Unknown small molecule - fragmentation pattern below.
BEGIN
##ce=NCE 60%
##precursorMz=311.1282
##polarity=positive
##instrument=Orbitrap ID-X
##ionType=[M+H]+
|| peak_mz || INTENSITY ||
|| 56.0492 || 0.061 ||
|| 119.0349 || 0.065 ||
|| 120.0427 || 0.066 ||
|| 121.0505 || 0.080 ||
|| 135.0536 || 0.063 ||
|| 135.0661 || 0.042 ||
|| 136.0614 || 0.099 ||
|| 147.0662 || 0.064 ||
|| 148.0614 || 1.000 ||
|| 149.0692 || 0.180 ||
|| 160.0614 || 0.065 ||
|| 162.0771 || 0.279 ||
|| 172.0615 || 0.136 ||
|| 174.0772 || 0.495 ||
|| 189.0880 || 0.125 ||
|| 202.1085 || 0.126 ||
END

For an [M+H]+ ion, the uncharged species has mass 311.1282 - 1.0073 = 310.1209 Da.
Of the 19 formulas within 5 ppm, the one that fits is C12H18N6O2S (-0.9 ppm, RDBE 7).
Sub-formulas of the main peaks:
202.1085 C10H12N5+, loss of C2H7NO2S
189.0880 C8H9N6+, loss of C4H10O2S
174.0772 C8H8N5+, loss of C4H11NO2S
172.0615 C8H6N5+, loss of C4H13NO2S
162.0771 C7H8N5+, loss of C5H11NO2S
149.0692 C6H7N5+, loss of C6H12NO2S
148.0614 C6H6N5+, loss of C6H13NO2S
Annotation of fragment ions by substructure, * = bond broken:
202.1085 *C1CCN(c2ncnc3nc[nH]c23)CC1
What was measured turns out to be CCS(=O)(=O)NC1CCN(c2ncnc3nc[nH]c23)CC1, i.e. C12H18N6O2S.
